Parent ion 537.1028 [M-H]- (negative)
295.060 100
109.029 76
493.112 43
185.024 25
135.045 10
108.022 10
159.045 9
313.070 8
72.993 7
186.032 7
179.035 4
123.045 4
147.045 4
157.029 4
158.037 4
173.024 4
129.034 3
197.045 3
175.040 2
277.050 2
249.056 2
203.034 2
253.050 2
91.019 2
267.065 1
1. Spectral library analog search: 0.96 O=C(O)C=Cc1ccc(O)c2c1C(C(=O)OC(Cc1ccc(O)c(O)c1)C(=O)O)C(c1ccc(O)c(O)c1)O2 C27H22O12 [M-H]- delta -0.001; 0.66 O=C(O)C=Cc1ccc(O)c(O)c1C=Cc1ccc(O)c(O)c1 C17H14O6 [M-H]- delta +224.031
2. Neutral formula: C27H22O12
3. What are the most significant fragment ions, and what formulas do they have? 493.112 C26H21O10-, 295.060 C17H11O5-, 109.029 C6H5O2-
4. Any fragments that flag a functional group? 179.035 = caffeate
5. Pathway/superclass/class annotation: Shikimates and Phenylpropanoids / Lignans / Neolignans
6. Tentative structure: O=C(C=Cc1ccc(O)c2c1C(C(=O)O)C(c1ccc(O)c(O)c1)O2)OC(Cc1ccc(O)c(O)c1)C(=O)O
7. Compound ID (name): Lithospermic acid
8. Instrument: Orbitrap ID-X, MSn scans merged into one pseudo-MS2
9. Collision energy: NCE 15/20/40/60 merged
